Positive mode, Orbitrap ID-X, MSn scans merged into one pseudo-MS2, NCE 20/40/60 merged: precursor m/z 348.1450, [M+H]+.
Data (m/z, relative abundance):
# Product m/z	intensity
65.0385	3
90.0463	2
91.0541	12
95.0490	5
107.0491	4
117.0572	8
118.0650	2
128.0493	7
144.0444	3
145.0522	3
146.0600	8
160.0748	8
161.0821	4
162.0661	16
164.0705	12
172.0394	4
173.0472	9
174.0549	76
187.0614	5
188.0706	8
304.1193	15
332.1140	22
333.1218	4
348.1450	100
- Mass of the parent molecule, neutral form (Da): 347.1382
- Deduce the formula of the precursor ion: C19H18N5O2+
- What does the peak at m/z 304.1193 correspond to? C17H14N5O+
- Determine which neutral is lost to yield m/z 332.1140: CH4
- Give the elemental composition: C19H17N5O2
- What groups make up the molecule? amide; lactam; benzene ring
- Give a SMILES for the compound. CC1(C)C(=O)Nc2ccc(C(=O)Nc3ccc(-n4cnnc4)cc3)cc21
